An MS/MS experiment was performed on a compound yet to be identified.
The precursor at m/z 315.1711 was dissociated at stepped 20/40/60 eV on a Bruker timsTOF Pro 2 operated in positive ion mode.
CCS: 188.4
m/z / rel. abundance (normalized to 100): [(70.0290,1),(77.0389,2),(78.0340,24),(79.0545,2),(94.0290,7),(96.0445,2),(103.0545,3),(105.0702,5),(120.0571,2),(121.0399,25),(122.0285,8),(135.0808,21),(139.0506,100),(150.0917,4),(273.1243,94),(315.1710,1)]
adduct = [M+H]+
precursor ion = C18H23N2O3+
fragments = 273.1243 C15H17N2O3+, 150.0917 C9H12NO+, 139.0506 C6H7N2O2+, 135.0808 C9H11O+, 121.0399 C6H5N2O+, 105.0702 C8H9+, 94.0290 C5H4NO+, 78.0340 C5H4N+
formula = C18H22N2O3
rdbe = 9
groups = amide; methoxy; benzene ring; pyridine
smiles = COc1ccc(C(C)NC(=O)c2ccc(OC(C)C)nc2)cc1
